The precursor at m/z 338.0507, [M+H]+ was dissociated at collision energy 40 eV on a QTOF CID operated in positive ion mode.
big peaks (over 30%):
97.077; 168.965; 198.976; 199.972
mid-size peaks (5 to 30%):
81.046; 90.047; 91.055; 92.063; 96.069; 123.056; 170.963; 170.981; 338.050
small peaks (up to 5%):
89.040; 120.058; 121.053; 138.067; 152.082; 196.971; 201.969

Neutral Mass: 337.0426
Formula: C14H16BrN3O2
Precursor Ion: C14H17BrN3O2+
Fragments: 199.972 C7H7BrNO+, 198.976 C8H8BrO+, 170.981 C7H8Br+, 168.965 C7H6Br+, 123.056 C6H7N2O+, 97.077 C5H9N2+, 96.069 C5H8N2+, 81.046 C4H5N2+
Diagnostic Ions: 91.055 = benzyl/tropylium
Smiles: COc1ccc(Br)cc1CNC(=O)c1cc(C)nn1C
Name: N-[(5-bromo-2-methoxyphenyl)methyl]-1,3-dimethyl-1H-pyrazole-5-carboxamide
